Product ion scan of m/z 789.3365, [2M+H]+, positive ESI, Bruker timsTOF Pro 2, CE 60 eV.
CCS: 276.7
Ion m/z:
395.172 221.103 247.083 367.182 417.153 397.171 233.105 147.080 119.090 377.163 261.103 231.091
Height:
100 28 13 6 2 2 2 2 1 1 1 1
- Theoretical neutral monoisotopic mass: 394.1641
- Give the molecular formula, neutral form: C21H22N4O4
- Molecular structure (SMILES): COc1ccc(-c2nnc(NC(=O)C3Cc4cc(C)c(C)cc4O3)[nH]2)c(OC)c1
- Which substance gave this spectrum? N-[5-(2,4-dimethoxyphenyl)-4H-1,2,4-triazol-3-yl]-5,6-dimethyl-2,3-dihydro-1-benzofuran-2-carboxamide
